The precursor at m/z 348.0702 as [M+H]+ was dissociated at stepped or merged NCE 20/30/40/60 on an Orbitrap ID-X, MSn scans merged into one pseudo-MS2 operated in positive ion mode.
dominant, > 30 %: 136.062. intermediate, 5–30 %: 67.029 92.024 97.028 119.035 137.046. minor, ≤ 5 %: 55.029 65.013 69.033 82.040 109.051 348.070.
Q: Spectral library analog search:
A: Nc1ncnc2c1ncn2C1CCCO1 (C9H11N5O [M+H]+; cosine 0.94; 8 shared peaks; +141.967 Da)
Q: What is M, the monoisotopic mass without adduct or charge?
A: 347.0631
Q: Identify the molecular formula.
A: C10H14N5O7P
Q: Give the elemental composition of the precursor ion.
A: C10H15N5O7P+
Q: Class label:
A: Purine ribonucleotides
Q: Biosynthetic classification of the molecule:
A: Carbohydrates > Nucleosides
Q: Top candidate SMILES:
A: Nc1ncnc2c1ncn2C1OC(COP(=O)(O)O)C(O)C1O
Q: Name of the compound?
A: 5'-adenylic acid
